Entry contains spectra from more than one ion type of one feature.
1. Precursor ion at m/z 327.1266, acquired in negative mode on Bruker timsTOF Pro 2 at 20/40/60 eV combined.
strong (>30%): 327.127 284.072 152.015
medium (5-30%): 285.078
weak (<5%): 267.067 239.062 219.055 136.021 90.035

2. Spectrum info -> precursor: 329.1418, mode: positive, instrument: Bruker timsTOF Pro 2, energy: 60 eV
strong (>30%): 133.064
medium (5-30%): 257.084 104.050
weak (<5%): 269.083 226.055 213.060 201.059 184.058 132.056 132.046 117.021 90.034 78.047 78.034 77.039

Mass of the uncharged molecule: 328.1339 from 327.1266 as [M-H]-, 328.1345 from 329.1418 as [M+H]+.
Molecular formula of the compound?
C17H17FN4O2
Major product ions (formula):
from the [M-H]- precursor, 284.072 C14H9FN4O2-; 152.015 C7H3FNO2-; 136.021 C7H3FNO-
Q: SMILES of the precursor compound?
CCCOc1cc(F)ccc1NC(=O)c1ccc2c(c1)nnn2C
Compound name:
N-(4-fluoro-2-propoxyphenyl)-1-methyl-1H-1,2,3-benzotriazole-5-carboxamide
